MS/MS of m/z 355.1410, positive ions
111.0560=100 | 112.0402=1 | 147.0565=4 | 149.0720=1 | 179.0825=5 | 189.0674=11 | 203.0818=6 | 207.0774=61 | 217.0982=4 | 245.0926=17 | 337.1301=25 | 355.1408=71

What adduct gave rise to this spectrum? [M+H]+
Mass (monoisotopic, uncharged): 354.1328
Molecular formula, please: C18H18N4O4
Formula, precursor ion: C18H19N4O4+
Predicted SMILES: COc1ccc(-c2noc(CCCC(=O)Nc3ccncc3O)n2)cc1
MS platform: Bruker timsTOF Pro 2
Which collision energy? 20 eV
Collision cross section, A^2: 180.2
